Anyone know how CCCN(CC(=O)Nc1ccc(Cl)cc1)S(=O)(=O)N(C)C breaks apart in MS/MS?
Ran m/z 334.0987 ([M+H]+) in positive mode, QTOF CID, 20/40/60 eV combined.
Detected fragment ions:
[99.000, 23]
[108.012, 13] C2H6NO2S+
[126.011, 77] C6H5ClN+
[161.108, 8] C10H13N2+
[162.115, 5] C10H14N2+
[179.086, 25] C6H15N2O2S+
[261.046, 59] C10H14ClN2O2S+
[289.041, 100] C11H14ClN2O3S+
